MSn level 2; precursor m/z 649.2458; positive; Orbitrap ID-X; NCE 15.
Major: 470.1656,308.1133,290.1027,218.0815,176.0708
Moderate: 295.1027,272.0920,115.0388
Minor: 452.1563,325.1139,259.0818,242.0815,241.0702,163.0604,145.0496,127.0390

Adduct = [M+NH4]+
Formula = C27H37NO16
Smiles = O=C(O)Cc1cn(C2OCC(OC3OC(CO)C(O)C(O)C3O)C(O)C2OC2OC(CO)C(O)C(O)C2O)c2ccccc12
